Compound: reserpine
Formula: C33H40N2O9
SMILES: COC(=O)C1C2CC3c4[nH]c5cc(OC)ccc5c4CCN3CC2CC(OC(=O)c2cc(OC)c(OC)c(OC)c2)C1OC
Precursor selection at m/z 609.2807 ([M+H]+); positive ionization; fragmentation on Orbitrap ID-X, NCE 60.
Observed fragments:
over 30% | 174.0916 [C11H12NO+] / 195.0654 [C10H11O4+]
5 to 30% | 79.0541 [C6H7+] / 131.0729 [C9H9N+] / 139.0755 [C8H11O2+] / 143.0729 [C10H9N+] / 152.0469 [C8H8O3+] / 159.0678 [C10H9NO+] / 160.0758 [C10H10NO+] / 167.0704 [C9H11O3+]
up to 5% | 91.0541 [C7H7+] / 109.0647 [C7H9O+] / 124.0519 [C7H8O2+] / 132.0808 [C9H10N+] / 144.0809 [C10H10N+] / 147.0804 / 148.0757 [C9H10NO+] / 161.0834 [C10H11NO+] / 192.1019 [C11H14NO2+] / 251.1179 [C16H15N2O+]
